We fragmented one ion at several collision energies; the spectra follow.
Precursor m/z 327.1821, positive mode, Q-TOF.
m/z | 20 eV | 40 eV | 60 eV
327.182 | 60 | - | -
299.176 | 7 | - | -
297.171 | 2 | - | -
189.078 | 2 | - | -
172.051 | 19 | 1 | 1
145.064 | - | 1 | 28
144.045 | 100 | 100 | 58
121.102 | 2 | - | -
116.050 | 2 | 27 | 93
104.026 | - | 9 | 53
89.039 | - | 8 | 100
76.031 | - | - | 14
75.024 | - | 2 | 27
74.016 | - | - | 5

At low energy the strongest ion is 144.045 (C9H6NO+), but at high energy 89.039 (C7H5+) outgrows it.
Question: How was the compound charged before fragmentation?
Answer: [M+H]+
Question: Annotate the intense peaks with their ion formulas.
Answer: 172.051 C9H6N3O+, 145.064 C10H9O+, 144.045 C9H6NO+, 116.050 C8H6N+, 89.039 C7H5+, 76.031 C6H4+, 75.024 C6H3+
Question: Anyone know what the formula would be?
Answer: C18H22N4O2
Question: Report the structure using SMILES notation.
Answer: O=C(c1ccc(-n2ccnn2)cc1)N1CCCC1C1CCOCC1
